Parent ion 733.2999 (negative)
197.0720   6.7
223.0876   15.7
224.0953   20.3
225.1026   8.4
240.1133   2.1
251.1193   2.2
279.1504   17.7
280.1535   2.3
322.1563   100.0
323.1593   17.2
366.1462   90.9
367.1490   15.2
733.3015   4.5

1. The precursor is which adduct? [2M-H]-
2. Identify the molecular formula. C20H21N3O4
3. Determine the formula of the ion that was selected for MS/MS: C40H41N6O8-
4. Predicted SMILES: CC(NC(=O)C1(C(=O)O)CCC1)c1ccc(NC(=O)c2ccncc2)cc1
5. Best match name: 1-({1-[4-(pyridine-4-amido)phenyl]ethyl}carbamoyl)cyclobutane-1-carboxylic acid
6. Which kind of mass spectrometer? Bruker timsTOF Pro 2
7. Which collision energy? stepped 20/40/60 eV
8. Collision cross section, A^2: 263.2
